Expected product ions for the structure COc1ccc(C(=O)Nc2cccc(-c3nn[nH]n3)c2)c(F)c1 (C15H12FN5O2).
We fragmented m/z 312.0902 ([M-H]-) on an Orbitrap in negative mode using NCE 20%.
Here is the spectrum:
111.025 103 [C6H4FO-]
207.069 33
221.048 462
224.071 38 [C14H10NO2-]
236.071 235
255.057 26
284.084 1000
312.090 510 [C15H11FN5O2-]
